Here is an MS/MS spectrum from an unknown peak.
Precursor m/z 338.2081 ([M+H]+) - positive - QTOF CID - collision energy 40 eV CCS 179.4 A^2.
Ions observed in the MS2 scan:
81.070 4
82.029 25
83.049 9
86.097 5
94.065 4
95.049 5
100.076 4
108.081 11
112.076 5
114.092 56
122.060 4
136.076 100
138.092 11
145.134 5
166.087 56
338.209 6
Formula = C17H27N3O4
Name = N-methyl-4-(3-methyl-1,2-oxazol-5-yl)-N-[(4-methylmorpholin-2-yl)methyl]oxane-4-carboxamide
Smiles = C1(CN(C)C(=O)C2(c3cc(C)no3)CCOCC2)CN(C)CCO1
